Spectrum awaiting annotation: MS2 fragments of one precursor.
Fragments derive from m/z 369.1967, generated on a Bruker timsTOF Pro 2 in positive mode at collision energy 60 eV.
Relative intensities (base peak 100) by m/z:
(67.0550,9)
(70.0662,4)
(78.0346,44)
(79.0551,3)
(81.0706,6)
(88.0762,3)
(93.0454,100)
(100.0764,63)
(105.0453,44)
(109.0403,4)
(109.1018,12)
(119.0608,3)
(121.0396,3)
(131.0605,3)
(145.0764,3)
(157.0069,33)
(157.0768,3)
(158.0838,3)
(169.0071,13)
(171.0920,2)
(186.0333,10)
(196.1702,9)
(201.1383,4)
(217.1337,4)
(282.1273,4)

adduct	[M+H]+
formula	C17H28N4O3S
smiles	C1CCCCC1(CNc1ncccc1S(N)(=O)=O)CN1CCOCC1
